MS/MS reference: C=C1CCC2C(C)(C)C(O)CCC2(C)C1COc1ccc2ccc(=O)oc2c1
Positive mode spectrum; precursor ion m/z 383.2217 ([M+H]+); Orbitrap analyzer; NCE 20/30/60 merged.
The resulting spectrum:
**>30%** 147.117 [C11H15+],163.039 [C9H7O3+],203.179 [C15H23+],383.222 [C24H31O4+]
**5-30%** 91.054 [C7H7+],93.070 [C7H9+],95.085 [C7H11+],105.070 [C8H9+],107.049,107.085 [C8H11+],109.101 [C8H13+],119.049 [C8H7O+],119.085 [C9H11+],133.101 [C10H13+],135.117 [C10H15+],161.132 [C12H17+]
